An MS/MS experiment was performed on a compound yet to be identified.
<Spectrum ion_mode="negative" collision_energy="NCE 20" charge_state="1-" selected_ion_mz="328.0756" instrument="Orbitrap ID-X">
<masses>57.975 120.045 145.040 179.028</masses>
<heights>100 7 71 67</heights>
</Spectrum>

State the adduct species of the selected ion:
[M-H]-
Formula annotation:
C16H15N3O3S
Name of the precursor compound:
N-benzoyl-N'-(3-methoxyphenyl)dicarbonimidothioic diamide
Propose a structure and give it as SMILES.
COc1cccc(NC(=O)NC(=S)NC(=O)c2ccccc2)c1
